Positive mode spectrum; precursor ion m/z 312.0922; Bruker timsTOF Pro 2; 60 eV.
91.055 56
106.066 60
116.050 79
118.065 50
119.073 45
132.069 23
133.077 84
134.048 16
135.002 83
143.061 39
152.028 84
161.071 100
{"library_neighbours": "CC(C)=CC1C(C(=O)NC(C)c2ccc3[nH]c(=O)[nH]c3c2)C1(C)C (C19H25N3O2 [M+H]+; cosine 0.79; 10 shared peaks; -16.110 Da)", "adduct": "[M+H]+", "candidate_formulas": "C15H13N5OS (+2.7 ppm), C7H17F4N5S2 (-3.9 ppm), C10H19FN3O3PS (-6.3 ppm), C7H12ClF2N9O (+8.9 ppm), C13H23Cl2NOS (-9.1 ppm); 53 CHNOPSFCl formulas within 10 ppm", "formula": "C15H13N5OS", "diagnostic_ions": "91.055 = benzyl/tropylium", "name": "5-[1-({thieno[2,3-d]pyrimidin-4-yl}amino)ethyl]-2,3-dihydro-1H-1,3-benzodiazol-2-one", "smiles": "CC(Nc1ncnc2sccc12)c1ccc2[nH]c(=O)[nH]c2c1"}
